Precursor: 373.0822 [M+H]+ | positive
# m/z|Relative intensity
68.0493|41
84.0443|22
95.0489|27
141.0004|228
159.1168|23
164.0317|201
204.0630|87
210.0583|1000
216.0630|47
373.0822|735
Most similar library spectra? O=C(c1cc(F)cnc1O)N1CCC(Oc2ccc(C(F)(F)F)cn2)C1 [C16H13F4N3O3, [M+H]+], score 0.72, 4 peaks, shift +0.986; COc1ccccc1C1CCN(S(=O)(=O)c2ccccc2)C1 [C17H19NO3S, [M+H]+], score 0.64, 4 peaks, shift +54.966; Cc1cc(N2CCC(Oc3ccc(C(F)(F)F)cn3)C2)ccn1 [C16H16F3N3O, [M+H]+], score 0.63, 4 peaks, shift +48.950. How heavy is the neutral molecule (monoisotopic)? 372.0755. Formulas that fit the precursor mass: C14H26ClO3PS2 (-0.1 ppm), C13H20Cl2F2N4S (-1.2 ppm), C16H15F3N2O3S (-1.7 ppm); 84 CHNOPSFCl formulas within 5 ppm. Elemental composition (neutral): C16H15F3N2O3S. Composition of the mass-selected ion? C16H16F3N2O3S+. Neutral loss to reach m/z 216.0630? C6H7NO2S. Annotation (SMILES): c1(C(F)(F)F)ccnc(OC2CCN(S(=O)(=O)c3ccccc3)C2)c1. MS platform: Orbitrap ID-X. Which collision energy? 20% (normalized).
